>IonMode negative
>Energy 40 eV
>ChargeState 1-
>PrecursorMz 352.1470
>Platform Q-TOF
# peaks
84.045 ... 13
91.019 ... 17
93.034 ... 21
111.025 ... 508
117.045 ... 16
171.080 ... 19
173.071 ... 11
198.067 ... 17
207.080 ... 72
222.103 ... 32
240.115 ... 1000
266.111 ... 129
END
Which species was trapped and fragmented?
[M-H]-
What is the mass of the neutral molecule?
353.1540
What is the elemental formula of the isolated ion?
C20H19FN3O2-
Write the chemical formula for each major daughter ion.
240.115 C14H14N3O-, 222.103 C14H12N3-, 111.025 C6H4FO-
Looking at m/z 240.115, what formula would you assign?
C14H14N3O-
Q: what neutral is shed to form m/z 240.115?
C6H5FO
Anyone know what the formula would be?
C20H20FN3O2
SMILES:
Cc1cnn(-c2ccccc2)c1NC(=O)C(C)(C)Oc1ccc(F)cc1
Identify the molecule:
2-(4-fluorophenoxy)-2-methyl-N-(4-methyl-1-phenyl-1H-pyrazol-5-yl)propanamide
